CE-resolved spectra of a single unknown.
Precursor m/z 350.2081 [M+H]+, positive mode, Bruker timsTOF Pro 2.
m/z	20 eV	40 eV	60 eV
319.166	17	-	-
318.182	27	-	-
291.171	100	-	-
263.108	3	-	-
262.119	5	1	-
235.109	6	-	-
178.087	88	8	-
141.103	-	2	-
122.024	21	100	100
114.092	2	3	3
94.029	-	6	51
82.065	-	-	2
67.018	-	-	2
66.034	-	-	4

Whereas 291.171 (C16H23N2O3+) is the most intense fragment under gentle conditions, 122.024 (C6H4NO2+) prevails under harsh ones.
Fragment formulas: 319.166 C17H23N2O4+, 318.182 C17H24N3O3+, 291.171 C16H23N2O3+, 178.087 C10H12NO2+, 122.024 C6H4NO2+, 94.029 C5H4NO+. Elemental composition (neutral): C18H27N3O4. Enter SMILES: CNC(=O)C1(COC)CCCN1C(=O)c1cccnc1OCC(C)C.
